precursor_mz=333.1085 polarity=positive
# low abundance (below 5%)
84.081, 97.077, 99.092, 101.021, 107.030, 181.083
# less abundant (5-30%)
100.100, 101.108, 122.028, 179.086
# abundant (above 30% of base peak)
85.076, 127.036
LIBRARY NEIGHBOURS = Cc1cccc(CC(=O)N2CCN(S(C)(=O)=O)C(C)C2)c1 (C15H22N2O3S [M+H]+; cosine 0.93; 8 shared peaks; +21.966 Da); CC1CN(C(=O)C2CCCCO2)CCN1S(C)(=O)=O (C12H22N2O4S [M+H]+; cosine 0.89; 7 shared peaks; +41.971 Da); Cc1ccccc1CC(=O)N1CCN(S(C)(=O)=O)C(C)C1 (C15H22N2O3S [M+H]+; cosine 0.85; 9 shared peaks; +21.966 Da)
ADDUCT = [M+H]+
FORMULA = C14H18F2N2O3S
SMILES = CC1CN(C(=O)Cc2cc(F)ccc2F)CCN1S(C)(=O)=O
NAME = 2-(2,5-difluorophenyl)-1-[(3S)-4-methanesulfonyl-3-methylpiperazin-1-yl]ethan-1-one
INSTRUMENT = Bruker timsTOF Pro 2
COLLISION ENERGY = 40 eV
CCS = 167.6
